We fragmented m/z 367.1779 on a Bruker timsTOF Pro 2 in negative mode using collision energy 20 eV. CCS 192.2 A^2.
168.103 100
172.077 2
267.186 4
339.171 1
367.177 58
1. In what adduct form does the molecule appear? [M-H]-
2. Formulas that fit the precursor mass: C20H24N4O3 (+0.9 ppm), C15H24F4N4O2 (+4.4 ppm), C12H29ClN8OS (-5.9 ppm), C13H29N4O6P (+7.3 ppm); 58 CHNOPSFCl formulas within 10 ppm
3. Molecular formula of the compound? C20H24N4O3
4. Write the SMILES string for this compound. Cc1c(CC(=O)N2C(C(=O)O)CC3CCCCC32)nnn1-c1ccccc1
